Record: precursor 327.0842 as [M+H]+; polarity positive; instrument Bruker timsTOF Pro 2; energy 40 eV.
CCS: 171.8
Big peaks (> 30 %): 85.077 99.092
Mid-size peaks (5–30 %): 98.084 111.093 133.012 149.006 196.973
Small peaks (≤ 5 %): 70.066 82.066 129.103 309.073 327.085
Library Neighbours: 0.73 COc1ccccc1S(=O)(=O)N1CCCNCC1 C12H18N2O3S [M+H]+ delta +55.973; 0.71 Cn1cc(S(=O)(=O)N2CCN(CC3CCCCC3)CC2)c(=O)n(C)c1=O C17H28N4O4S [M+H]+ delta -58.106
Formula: C14H18N2O3S2
Groups: alcohol; tertiary amine; sulfonamide; benzene ring; piperazine; thiophene
Smiles: CN1CCN(S(=O)(=O)c2csc3ccccc23)C(CO)C1
